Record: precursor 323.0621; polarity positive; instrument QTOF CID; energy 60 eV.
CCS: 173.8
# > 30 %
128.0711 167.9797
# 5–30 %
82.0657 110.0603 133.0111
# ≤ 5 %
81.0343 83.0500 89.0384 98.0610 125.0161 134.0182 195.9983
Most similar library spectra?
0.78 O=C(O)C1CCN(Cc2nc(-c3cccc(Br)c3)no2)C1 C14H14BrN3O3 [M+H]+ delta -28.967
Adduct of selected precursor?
[M+H]+
What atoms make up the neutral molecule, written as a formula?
C15H15ClN2O2S
Can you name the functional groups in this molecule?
carboxylic acid, tertiary amine, benzene ring, pyrrolidine, thiazole, aryl chloride
Q: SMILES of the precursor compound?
O=C(O)C1CCN(Cc2nc(-c3cccc(Cl)c3)cs2)C1
